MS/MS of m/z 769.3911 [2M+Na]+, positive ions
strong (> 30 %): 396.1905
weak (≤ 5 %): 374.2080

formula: C20H27N3O4
instrument: Bruker timsTOF Pro 2
collision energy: stepped 20/40/60 eV
ccs: 264.5
